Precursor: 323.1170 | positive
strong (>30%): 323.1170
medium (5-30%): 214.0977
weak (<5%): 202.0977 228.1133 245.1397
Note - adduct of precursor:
[M+H]+
State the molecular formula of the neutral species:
C14H18N4O3S
Give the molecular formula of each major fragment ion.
245.1397 C13H17N4O+, 228.1133 C13H14N3O+, 214.0977 C12H12N3O+
Proposed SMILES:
CS(=O)(=O)NCCn1nc(C2CC2)n(-c2ccccc2)c1=O
Instrument:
Orbitrap ID-X
Which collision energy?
20% (normalized)
